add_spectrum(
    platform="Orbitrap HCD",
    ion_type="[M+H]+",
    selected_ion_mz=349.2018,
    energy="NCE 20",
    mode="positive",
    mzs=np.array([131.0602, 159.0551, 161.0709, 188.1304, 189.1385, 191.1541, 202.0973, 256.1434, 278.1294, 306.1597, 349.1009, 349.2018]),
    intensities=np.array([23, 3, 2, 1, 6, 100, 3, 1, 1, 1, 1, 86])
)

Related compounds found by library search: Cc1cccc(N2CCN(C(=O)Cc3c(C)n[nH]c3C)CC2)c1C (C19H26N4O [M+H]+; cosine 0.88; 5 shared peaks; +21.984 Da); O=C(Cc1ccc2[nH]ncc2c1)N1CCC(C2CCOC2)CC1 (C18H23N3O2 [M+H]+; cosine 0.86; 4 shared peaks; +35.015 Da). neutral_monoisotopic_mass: 348.1950. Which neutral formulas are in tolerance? C11H22F2N10O (-0.3 ppm), C13H28N6O3S (+0.5 ppm), C21H24N4O (-1.4 ppm), C10H26F2N6O5 (+3.6 ppm), C18H25FN4O2 (-4.7 ppm); 16 CHNOPSFCl formulas within 5 ppm. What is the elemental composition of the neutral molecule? C21H24N4O. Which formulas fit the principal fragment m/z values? 202.0973 C11H12N3O+; 191.1541 C12H19N2+; 189.1385 C12H17N2+; 159.0551 C9H7N2O+; 131.0602 C8H7N2+. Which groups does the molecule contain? amide, aniline nitrogen, benzene ring, pyridine, piperazine. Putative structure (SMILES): c1ccc2c(CC(=O)N3CCN(c4ccccc4)CC3CC)c[nH]c2n1.
